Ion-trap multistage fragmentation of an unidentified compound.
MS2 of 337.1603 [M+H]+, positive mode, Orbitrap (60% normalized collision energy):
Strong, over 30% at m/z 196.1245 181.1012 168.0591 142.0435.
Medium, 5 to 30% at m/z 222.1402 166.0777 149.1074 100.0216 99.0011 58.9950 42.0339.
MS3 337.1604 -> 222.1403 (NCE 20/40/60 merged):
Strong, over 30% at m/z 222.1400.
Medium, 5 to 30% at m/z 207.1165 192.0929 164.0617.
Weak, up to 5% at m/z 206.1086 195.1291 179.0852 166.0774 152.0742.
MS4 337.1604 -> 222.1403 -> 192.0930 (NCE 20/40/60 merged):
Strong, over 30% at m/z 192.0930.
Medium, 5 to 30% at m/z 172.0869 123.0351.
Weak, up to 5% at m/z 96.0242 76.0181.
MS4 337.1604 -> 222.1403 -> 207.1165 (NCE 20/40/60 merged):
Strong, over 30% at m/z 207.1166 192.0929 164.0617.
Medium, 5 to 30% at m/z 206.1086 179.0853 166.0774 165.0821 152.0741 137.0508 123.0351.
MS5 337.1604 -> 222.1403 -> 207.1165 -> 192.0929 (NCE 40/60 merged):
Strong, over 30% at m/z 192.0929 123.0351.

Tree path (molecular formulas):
C15H22FN6S+ -(C3H5N3S)-> C12H17FN3+ -(C2H6)-> C10H11FN3+
C15H22FN6S+ -(C3H5N3S)-> C12H17FN3+ -(CH3)-> C11H14FN3+ -(CH3)-> C10H11FN3+
1. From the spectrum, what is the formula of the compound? C15H21FN6S
2. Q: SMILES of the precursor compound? Cc1nnc(N2CCN(c3ncnc(C(C)(C)C)c3F)CC2)s1
